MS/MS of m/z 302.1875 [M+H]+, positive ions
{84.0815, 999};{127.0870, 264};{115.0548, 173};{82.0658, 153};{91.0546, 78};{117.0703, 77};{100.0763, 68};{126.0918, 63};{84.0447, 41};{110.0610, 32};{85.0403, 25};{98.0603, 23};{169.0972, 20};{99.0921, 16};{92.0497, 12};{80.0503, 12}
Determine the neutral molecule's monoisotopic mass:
301.1790
So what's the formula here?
C17H23N3O2
For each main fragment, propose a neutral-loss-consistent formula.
127.0870 C6H11N2O+, 115.0548 C9H7+, 84.0815 C5H10N+
Diagnostic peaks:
91.0546 = benzyl/tropylium; 84.0815 = tetrahydropyridinium (piperidine type)
What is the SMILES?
CC(=O)NC1CCCN(C(=O)NC2CC2c2ccccc2)C1
Instrument:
Bruker timsTOF Pro 2
Collision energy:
60 eV
